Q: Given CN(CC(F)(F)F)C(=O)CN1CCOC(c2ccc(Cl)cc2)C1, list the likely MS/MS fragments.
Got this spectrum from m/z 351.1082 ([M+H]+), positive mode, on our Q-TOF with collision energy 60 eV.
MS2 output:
76.056	186	C3H7FN+
103.055	198	C8H7+
126.053	934	C4H7F3N+
130.066	999	C9H8N+
144.081	242	C10H10N+
164.027	283	C9H7ClN+
174.092	336
CCS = 181.0
